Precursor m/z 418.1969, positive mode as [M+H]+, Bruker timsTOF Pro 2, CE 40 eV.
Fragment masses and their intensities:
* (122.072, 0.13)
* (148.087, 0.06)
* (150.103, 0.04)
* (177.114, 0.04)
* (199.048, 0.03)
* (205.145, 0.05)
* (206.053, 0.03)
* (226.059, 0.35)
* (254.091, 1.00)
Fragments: 254.091 C12H11F3N3+, 226.059 C10H7F3N3+, 206.053 C10H6F2N3+, 205.145 C11H17N4+, 177.114 C9H13N4+, 150.103 C8H12N3+, 148.087 C8H10N3+, 122.072 C6H8N3+
Formula: C20H22F3N7
Smiles: FC(F)(F)c1nc(NCCCN2CCN(c3ncccn3)CC2)c2ccccc2n1
